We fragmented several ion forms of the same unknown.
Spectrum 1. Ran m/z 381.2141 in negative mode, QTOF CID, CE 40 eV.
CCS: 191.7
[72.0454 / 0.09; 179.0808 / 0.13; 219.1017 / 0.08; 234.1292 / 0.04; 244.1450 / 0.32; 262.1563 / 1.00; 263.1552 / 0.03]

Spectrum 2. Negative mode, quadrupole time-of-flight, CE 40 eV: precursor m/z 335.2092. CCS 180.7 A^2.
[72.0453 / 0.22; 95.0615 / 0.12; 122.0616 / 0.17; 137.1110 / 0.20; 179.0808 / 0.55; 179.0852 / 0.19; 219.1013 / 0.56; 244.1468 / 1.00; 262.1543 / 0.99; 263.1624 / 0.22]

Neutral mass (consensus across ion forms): 336.2159 from 381.2141 as [M+HCOO]-, 336.2165 from 335.2092 as [M-H]-
Question: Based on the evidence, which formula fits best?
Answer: C17H28N4O3
Question: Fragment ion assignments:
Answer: from the [M-H]- precursor, 262.1543 C14H20N3O2-, 244.1468 C14H18N3O-, 179.0808 C9H11N2O2-, 122.0616 C7H8NO-, 72.0453 C3H6NO-
Question: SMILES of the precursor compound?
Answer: CNC(=O)CC1(O)CCCN(C(=O)c2cn(C)nc2C(C)(C)C)C1
